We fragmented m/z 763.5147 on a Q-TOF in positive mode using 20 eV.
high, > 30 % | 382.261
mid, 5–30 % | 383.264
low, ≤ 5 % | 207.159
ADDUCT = [2M+H]+
NEUTRAL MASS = 381.2529
FORMULA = C22H31N5O
PRECURSOR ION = C44H63N10O2+
FRAGMENTS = 382.261 C22H32N5O+
SMILES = C1CCCn2c1nnc2C1CCCCN1C(=O)NCCc1ccc(C)cc1C
